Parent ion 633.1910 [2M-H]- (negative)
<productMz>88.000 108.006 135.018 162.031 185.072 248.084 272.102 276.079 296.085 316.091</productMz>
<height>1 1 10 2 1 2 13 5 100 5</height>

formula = C13H14F3N3O3
rdbe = 7
smiles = O=C(c1[nH]ncc1C(F)(F)F)N1CCC2(C(=O)O)CCCC12
instrument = Bruker timsTOF Pro 2
collision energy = 60 eV
ccs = 223.8
